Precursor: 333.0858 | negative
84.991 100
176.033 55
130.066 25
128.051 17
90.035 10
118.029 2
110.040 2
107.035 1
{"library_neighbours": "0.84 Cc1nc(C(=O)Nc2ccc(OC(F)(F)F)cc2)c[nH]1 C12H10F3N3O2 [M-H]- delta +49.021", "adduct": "[M-H]-", "neutral_mass": "334.0929", "candidate_formulas": "C17H13F3N2O2 (+0.5 ppm), C13H15N6O3P (-3.7 ppm), C13H22Cl2F2O3 (+5.0 ppm), C9H21Cl2FN6S (+6.4 ppm), C12H14N8O2S (-8.9 ppm); 92 CHNOPSFCl formulas within 10 ppm", "formula": "C17H13F3N2O2", "groups": "amide, benzene ring, indole, trifluoromethyl", "name": "2-(1H-indol-3-yl)-N-[2-(trifluoromethoxy)phenyl]acetamide", "smiles": "O=C(Cc1c[nH]c2ccccc12)Nc1ccccc1OC(F)(F)F", "instrument": "Bruker timsTOF Pro 2", "collision_energy": "40 eV", "ccs": "168.1"}
